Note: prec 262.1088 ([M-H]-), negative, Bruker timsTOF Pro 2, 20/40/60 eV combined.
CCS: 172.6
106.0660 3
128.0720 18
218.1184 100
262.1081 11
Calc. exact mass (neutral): 263.1158. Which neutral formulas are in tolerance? C14H17NO4 (+1.2 ppm), C7H17N7O2S (-1.4 ppm), C9H18ClN5O2 (+4.5 ppm), C9H17F4NO3 (+6.2 ppm), C7H14FN7O3 (+7.1 ppm); 14 CHNOPSFCl formulas within 10 ppm. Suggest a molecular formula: C14H17NO4. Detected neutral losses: CO2 (carbon dioxide) to 218.1184. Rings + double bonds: 7. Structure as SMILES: COC(C(=O)Nc1ccc(C)c(C(=O)O)c1)C1CC1.
